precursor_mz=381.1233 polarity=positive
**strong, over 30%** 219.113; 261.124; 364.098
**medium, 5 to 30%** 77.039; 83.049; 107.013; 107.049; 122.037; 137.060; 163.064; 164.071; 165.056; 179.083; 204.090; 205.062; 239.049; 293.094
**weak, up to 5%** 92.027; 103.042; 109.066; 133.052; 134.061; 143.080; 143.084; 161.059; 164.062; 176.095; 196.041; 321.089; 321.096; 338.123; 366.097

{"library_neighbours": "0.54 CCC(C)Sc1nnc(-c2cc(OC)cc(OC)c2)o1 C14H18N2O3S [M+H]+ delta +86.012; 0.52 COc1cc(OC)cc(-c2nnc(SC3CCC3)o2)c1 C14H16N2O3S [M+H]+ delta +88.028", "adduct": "[M+H]+", "formula": "C16H20N4O5S", "fragments": "364.098 C16H18N3O5S+, 293.094 C14H17N2O3S+, 205.062 C10H9N2O3+, 137.060 C8H9O2+, 83.049 C5H7O+", "diagnostic_ions": "77.039 = phenyl", "rdbe": "9", "smiles": "COc1cc(OC)cc(-c2nnc(SC(C(=O)NC(N)=O)C(C)C)o2)c1", "instrument": "Bruker timsTOF Pro 2", "collision_energy": "20/40/60 eV combined", "ccs": "194.8"}
